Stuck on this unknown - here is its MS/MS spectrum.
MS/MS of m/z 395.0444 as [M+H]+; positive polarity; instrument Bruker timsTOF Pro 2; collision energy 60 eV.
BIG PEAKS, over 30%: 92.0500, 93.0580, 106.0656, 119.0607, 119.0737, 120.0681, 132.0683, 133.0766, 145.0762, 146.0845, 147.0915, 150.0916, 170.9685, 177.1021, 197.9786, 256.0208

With [M+H]+ as the ion type, we get M = 395.0444 - 1.0073 = 394.0371.
The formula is C14H20BrFN2O3S (+2.3 ppm, RDBE 5).
Which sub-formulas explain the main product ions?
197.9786 C7H7BrN2+, loss of C7H14FO3S
177.1021 C10H13N2O+, loss of C4H8BrFO2S
147.0915 C9H11N2+, loss of C5H10BrFO3S
145.0762 C9H9N2+, loss of C5H12BrFO3S
Fragments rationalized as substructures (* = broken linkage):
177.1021 *Nc1cc(N2CCOCC2)ccc1*
Confirmed: O1CCN(c2ccc(Br)c(NS(=O)(=O)CCCCF)c2)CC1 (C14H20BrFN2O3S).
